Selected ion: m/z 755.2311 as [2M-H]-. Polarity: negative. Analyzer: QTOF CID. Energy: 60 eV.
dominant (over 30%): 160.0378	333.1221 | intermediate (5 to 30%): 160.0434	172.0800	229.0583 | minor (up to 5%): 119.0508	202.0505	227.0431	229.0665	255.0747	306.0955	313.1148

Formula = C19H17F3N2O3
Groups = carboxylic acid, amide, benzene ring, pyridine, pyrrolidine, trifluoromethyl
Name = (5S)-1-[2-methyl-6-(trifluoromethyl)pyridine-3-carbonyl]-5-phenylpyrrolidine-2-carboxylic acid
Smiles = Cc1nc(C(F)(F)F)ccc1C(=O)N1C(C(=O)O)CCC1c1ccccc1
